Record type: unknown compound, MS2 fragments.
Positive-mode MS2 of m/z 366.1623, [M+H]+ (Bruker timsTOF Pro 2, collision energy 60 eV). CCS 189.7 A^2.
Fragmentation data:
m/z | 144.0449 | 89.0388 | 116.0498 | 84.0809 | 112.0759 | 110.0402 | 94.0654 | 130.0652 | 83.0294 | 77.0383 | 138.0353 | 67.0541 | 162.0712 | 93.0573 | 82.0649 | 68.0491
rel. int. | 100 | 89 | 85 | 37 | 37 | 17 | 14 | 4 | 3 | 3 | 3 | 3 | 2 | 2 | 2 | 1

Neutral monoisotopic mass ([M+H]+): 366.1623 - 1.0073 = 365.1550 Da
Mass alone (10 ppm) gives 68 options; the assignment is C21H20FN3O2, error +2.9 ppm, RDBE 13.
Identify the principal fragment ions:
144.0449 C9H6NO+, loss of C12H15FN2O
116.0498 C8H6N+, loss of C13H15FN2O2
112.0759 C6H10NO+, loss of C15H11FN2O
110.0402 C6H5FN+, loss of C15H16N2O2
84.0809 C5H10N+, loss of C16H11FN2O2; tetrahydropyridinium (piperidine type)
Structure: c1cc(NC(=O)C2CCN(C(=O)c3cc4ccccc4[nH]3)CC2)ccc1F (C21H20FN3O2).
